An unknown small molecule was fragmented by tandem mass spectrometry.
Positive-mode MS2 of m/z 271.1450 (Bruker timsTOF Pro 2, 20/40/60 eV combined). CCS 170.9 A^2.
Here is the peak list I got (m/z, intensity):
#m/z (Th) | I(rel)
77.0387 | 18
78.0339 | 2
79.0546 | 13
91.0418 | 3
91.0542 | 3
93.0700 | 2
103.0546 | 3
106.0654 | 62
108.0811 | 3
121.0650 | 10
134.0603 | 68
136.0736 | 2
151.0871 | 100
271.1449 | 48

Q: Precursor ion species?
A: [M+H]+
Q: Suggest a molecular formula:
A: C16H18N2O2
Q: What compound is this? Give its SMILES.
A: Cc1ccc(C(=O)NC2CCCc3occc32)c(C)n1
